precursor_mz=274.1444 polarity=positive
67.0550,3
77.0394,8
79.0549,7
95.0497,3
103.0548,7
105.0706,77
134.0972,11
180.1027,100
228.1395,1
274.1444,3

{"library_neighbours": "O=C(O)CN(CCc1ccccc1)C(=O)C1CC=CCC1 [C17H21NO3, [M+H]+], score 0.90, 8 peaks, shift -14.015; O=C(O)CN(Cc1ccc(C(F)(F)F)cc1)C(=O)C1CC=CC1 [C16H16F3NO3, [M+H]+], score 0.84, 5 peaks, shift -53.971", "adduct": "[M+H]+", "neutral_mass": "273.1365", "formula": "C16H19NO3", "groups": "carboxylic acid; amide; benzene ring", "smiles": "C(Cc1ccccc1)N(CC(=O)O)C(=O)C1CC=CC1", "instrument": "Bruker timsTOF Pro 2", "collision_energy": "20/40/60 eV combined", "ccs": "159.1"}
